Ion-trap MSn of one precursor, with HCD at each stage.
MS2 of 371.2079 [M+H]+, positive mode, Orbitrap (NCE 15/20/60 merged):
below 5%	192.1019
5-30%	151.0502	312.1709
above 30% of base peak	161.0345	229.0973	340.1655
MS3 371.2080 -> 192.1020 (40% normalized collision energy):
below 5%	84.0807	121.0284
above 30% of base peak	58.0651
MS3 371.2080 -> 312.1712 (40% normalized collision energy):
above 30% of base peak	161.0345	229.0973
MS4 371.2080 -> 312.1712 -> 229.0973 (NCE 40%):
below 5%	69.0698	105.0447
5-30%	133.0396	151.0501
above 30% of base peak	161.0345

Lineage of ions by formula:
C20H27N4O3+ -(C2H5NO)-> C18H22N3O2+ -(C5H9N)-> C13H13N2O2+
1. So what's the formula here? C20H26N4O3
2. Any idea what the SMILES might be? CNC(=O)C1CCCCN1C(=O)c1ccc2c(c1)[nH]c(=O)n2C1CCCC1
